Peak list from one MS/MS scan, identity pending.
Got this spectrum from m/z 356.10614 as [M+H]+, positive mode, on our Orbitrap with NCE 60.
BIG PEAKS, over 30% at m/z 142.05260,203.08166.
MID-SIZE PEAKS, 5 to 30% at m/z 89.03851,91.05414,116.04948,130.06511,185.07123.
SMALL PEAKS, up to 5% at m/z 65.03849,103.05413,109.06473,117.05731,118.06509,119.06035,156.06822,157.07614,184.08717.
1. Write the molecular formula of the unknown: C18H17N3O3S
2. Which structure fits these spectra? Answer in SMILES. n1c(C(=O)NS(=O)(=O)c2ccc(C)cc2)cc(C)n1-c1ccccc1
